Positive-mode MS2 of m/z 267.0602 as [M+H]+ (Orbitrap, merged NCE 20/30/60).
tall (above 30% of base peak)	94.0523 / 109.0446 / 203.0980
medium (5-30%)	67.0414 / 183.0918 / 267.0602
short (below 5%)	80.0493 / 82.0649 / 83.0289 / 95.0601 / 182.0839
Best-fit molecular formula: C12H11FN2O2S. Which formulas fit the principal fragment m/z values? 109.0446 C7H6F+, 94.0523 C5H6N2+, 80.0493 C5H6N+. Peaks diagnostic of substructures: 109.0446 = fluorobenzyl. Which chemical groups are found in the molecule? sulfonamide; benzene ring; pyridine; aryl fluoride. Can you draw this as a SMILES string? O=S(=O)(Cc1ccc(F)cc1)Nc1cccnc1.
